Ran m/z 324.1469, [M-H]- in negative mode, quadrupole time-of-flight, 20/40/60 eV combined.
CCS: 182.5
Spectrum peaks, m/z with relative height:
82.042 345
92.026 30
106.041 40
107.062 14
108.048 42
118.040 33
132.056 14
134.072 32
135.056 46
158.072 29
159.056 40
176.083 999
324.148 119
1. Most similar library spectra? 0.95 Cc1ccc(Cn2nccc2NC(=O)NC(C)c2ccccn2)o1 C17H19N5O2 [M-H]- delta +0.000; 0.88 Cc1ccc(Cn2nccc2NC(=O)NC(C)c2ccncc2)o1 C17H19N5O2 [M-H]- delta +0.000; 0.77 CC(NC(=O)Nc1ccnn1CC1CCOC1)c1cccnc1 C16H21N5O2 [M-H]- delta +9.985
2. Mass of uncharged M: 325.1539
3. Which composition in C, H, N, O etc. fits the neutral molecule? C17H19N5O2
4. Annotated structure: n1ccc(NC(=O)NC(C)c2cccnc2)n1Cc1ccc(C)o1
